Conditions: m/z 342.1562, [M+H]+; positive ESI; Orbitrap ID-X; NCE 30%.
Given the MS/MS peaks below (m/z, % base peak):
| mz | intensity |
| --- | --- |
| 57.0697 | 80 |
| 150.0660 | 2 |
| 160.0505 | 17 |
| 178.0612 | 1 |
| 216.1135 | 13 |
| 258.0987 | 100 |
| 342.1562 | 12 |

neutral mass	341.1488
precursor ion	C17H20N5O3+
fragments	258.0987 C12H12N5O2+; 216.1135 C12H14N3O+; 160.0505 C8H6N3O+; 57.0697 C4H9+
diagnostic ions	57.0697 = butyl cation
formula	C17H19N5O3
rdbe	11
groups	amide; furan; pyrazole; pyrimidine
name	N-(3-(furan-2-yl)-1-(4-methyl-6-oxo-1,6-dihydropyrimidin-2-yl)-1H-pyrazol-5-yl)pivalamide
smiles	c1(-c2cc(NC(=O)C(C)(C)C)n(-c3nc(=O)cc(C)[nH]3)n2)ccco1
